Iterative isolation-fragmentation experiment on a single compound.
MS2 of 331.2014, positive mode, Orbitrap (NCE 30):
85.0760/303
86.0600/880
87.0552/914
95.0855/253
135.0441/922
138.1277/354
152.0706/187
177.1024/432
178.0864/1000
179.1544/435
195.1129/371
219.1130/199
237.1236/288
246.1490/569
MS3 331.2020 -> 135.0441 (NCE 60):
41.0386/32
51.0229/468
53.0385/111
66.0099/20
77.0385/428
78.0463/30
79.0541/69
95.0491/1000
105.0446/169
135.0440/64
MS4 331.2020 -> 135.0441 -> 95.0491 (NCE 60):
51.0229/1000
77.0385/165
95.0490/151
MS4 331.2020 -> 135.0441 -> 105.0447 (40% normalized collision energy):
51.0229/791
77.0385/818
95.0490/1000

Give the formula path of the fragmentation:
C19H27N2O3+ -(C11H20N2O)-> C8H7O2+ -(C2O)-> C6H7O+
1. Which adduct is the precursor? [M+H]+
2. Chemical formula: C19H26N2O3
3. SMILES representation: CC(=O)N1CCN(C(=O)c2occ3c2CCC3)CC12CCCCC2
